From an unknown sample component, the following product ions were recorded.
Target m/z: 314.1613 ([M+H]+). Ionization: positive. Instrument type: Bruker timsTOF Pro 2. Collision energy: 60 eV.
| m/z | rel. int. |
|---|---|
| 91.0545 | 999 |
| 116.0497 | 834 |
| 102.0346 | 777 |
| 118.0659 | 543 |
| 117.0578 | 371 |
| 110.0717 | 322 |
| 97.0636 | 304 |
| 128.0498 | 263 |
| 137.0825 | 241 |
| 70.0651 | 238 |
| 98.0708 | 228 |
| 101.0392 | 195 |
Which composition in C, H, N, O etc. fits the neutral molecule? C16H19N5O2. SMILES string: c1(C2CN(CCOc3cccc(C#N)c3)CCO2)nc(C)n[nH]1.
